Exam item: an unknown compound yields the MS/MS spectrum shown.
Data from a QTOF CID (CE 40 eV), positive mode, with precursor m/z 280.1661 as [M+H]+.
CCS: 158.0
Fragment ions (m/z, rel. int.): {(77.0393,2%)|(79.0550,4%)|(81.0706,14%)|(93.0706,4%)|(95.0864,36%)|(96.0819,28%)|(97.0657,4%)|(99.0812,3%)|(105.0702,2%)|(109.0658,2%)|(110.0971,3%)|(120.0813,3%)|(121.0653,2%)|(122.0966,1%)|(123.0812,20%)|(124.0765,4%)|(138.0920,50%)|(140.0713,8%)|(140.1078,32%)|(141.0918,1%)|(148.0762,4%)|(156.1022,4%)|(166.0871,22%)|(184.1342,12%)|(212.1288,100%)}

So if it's [M+H]+, the molecule itself is 280.1661 - 1.0073 = 279.1588 Da.
We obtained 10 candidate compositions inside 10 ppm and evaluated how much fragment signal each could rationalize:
C14H21N3O3 +1.9 ppm, 92%
C12H23F2N3S +2.7 ppm, 45%
C12H26NO4P -4.0 ppm, 32%
C9H22ClN7O +5.0 ppm, 58%
C8H22N7O2P +5.6 ppm, 87%
Taking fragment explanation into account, C14H21N3O3 ranks highest (+1.9 ppm; RDBE 6).
The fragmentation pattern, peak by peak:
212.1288 C11H18NO3+, loss of C3H4N2
184.1342 C10H18NO2+, loss of C4H4N2O
166.0871 C9H12NO2+, loss of C5H10N2O
140.1078 C8H14NO+, loss of C6H8N2O2
138.0920 C8H12NO+, loss of C6H10N2O2
123.0812 C8H11O+, loss of C6H11N3O2
96.0819 C6H10N+, loss of C8H12N2O3
95.0864 C7H11+, loss of C7H11N3O3
81.0706 C6H9+, loss of C8H13N3O3
Fragment-to-structure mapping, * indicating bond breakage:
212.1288 *CCC(=O)N1CCCC(CCC(=O)O)C1
184.1342 *CC(=O)N1CCCC(CCC(*)=O)C1
166.0871 *C(=O)CCC1CCCN(C(*)=O)C1
96.0819 *CC1CCCN(*)C1
Identity: 3-{1-[3-(1H-imidazol-1-yl)propanoyl]piperidin-3-yl}propanoic acid, C14H21N3O3, structure C1CCN(C(=O)CCn2ccnc2)CC1CCC(=O)O.
